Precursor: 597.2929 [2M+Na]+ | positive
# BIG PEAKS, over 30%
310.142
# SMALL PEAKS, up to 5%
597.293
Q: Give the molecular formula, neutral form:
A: C17H21NO3
Q: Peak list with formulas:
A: 310.142 C17H21NNaO3+
Q: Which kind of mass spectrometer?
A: Bruker timsTOF Pro 2
Q: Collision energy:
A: 20/40/60 eV combined
Q: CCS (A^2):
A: 225.7
